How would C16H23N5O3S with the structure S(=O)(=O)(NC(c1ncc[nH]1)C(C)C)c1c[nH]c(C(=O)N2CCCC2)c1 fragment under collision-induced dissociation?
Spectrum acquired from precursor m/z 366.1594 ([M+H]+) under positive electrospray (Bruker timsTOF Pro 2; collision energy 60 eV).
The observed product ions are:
{"mz_values": [69.046, 81.046, 82.053, 82.066, 95.061, 107.061, 108.069, 123.092],
 "intensity_values": [7, 22, 21, 4, 7, 18, 68, 100],
 "assignment": ["C3H5N2+", "C4H5N2+", "C4H6N2+", "C5H8N+", "C5H7N2+", "C6H7N2+", "C6H8N2+", "C7H11N2+"]}
